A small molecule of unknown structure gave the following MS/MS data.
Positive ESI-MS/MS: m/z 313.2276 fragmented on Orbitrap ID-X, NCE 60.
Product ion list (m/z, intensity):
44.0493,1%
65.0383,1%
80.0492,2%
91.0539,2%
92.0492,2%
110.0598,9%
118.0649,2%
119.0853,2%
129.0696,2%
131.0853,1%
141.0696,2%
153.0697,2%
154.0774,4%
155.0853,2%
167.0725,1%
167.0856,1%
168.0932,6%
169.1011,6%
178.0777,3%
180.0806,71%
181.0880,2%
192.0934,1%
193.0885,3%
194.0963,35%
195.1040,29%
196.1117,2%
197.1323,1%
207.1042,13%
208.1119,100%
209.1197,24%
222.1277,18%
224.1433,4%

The [M+H]+ assignment implies a neutral mass of 313.2276 - 1.0073 = 312.2203 Da.
Accurate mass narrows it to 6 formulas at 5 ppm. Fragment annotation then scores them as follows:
C20H28N2O +0.5 ppm, 31%
C10H26F2N8O +1.8 ppm, 4%
C17H29FN2O2 -3.1 ppm, 6%
C15H28F4N2 +4.7 ppm, 0%
C18H33O2P -4.8 ppm, 2%
The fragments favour C20H28N2O (+0.5 ppm; RDBE 8).
Breaking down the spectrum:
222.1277 C16H16N+, loss of C4H13NO
209.1197 C15H15N+, loss of C5H14NO
208.1119 C15H14N+, loss of C5H15NO
207.1042 C15H13N+, loss of C5H16NO
195.1040 C14H13N+, loss of C6H16NO
194.0963 C14H12N+, loss of C6H17NO
180.0806 C13H10N+, loss of C7H19NO
169.1011 C13H13+, loss of C7H16N2O
110.0598 C6H8NO+, loss of C14H21N
Fragmentation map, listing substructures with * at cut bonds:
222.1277 *C(c1ccncc1)c1c(CC)cccc1CC
110.0598 *OC(*)c1ccncc1
Answer: C20H28N2O, CCc1cccc(CC)c1C(OCCN(C)C)c1ccncc1
